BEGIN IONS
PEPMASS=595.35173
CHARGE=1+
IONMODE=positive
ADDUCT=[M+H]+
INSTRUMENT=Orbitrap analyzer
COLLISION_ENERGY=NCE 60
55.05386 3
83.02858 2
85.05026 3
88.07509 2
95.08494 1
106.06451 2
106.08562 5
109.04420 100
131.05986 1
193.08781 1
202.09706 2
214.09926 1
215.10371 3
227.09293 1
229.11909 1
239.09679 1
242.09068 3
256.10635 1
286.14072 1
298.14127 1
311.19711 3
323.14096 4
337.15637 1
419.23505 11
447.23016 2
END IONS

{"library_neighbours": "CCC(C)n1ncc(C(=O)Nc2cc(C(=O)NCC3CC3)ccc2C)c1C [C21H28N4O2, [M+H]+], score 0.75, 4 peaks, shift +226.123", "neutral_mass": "594.3442", "formula": "C31H43FN8O3", "fragments": "419.23505 C24H28FN6+, 323.14096 C17H16FN6+, 109.04420 C7H6F+, 106.08562 C4H12NO2+", "smiles": "c1cc(CC(=O)NCCOCCOCCN)ccc1Nc1nc(NCc2ccc(F)cc2)nc(NCC2CCCCC2)n1", "name": "AP-III-a4"}
